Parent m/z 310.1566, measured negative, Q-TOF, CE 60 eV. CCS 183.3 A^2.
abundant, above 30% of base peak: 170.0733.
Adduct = [M-H]-
Neutral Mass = 311.1634
Formula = C18H21N3O2
Precursor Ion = C18H20N3O2-
Fragments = 170.0733 C10H8N3-
Smiles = CCC1CC(C(=O)Nc2ccc(-c3ncccn3)cc2)CCO1
Name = 2-ethyl-N-[4-(pyrimidin-2-yl)phenyl]oxane-4-carboxamide
